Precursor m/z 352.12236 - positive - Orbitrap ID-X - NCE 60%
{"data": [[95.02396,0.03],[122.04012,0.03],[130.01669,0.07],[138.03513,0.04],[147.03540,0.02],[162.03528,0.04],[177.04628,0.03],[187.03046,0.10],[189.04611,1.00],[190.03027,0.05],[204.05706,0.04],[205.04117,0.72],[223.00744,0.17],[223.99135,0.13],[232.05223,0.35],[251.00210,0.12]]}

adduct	[M+H]+
candidate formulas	C17H19ClFN3O2 (+0.3 ppm), C18H23ClNO2P (-1.2 ppm), C10H19ClFN9S (-1.7 ppm); 36 CHNOPSFCl formulas within 5 ppm
formula	C17H19ClFN3O2
fragments	251.00210 C11H5ClFN2O2+, 223.00744 C10H5ClFN2O+, 189.04611 C10H6FN2O+, 187.03046 C10H4FN2O+
smiles	CC(C)N(C(=O)c1cc(F)ccc1Oc1cncnc1Cl)C(C)C
